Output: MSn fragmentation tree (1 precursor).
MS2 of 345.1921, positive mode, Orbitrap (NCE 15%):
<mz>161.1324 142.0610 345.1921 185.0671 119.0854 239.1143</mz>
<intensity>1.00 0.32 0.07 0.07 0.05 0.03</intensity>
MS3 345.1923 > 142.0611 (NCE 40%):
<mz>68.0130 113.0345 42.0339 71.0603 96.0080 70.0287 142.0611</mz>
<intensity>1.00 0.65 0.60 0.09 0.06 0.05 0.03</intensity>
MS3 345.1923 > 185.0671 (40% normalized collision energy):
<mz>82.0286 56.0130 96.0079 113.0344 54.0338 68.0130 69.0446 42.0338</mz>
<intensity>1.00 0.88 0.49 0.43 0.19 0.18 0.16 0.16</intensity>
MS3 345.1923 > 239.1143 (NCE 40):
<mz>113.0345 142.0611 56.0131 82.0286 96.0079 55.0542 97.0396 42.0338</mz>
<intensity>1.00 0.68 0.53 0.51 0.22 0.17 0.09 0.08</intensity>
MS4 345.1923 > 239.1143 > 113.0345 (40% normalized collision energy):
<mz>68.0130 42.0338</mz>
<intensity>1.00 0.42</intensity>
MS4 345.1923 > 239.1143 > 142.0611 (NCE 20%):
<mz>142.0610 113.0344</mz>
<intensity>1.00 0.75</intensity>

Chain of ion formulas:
C18H25N4O3+ -(C13H17NO)-> C5H8N3O2+
C18H25N4O3+ -(C12H16)-> C6H9N4O3+
C18H25N4O3+ -(C8H10)-> C10H15N4O3+ -(C6H10N2O)-> C4H5N2O2+
C18H25N4O3+ -(C8H10)-> C10H15N4O3+ -(C5H7NO)-> C5H8N3O2+
Which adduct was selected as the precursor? [M+H]+. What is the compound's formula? C18H24N4O3. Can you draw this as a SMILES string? CCc1ccc(C(NC(=O)N2CC3(C2)NC(=O)NC3=O)C(C)C)cc1.
